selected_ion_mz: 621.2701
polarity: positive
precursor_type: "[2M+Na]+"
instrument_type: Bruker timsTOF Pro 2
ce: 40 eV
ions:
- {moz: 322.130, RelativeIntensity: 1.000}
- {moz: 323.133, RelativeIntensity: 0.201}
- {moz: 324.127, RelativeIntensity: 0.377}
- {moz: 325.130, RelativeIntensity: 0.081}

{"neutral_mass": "299.1401", "formula": "C14H22ClN3O2"}
